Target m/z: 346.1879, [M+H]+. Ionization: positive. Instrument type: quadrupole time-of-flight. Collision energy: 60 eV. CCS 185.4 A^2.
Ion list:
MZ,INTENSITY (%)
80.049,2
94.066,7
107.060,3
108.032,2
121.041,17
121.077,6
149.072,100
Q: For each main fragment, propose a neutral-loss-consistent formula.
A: 149.072 C8H9N2O+; 121.077 C7H9N2+; 121.041 C6H5N2O+
Q: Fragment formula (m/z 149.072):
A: C8H9N2O+
Q: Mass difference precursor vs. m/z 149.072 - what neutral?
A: C9H15N3O2
Q: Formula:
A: C17H23N5O3
Q: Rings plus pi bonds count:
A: 9
Q: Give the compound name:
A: 3-[5-(propan-2-yl)-1,3,4-oxadiazol-2-yl]-4-{4H,5H,6H,7H-pyrazolo[1,5-a]pyridine-3-carbonyl}morpholine
Q: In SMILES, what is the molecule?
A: CC(C)c1nnc(C2COCCN2C(=O)c2cnn3c2CCCC3)o1
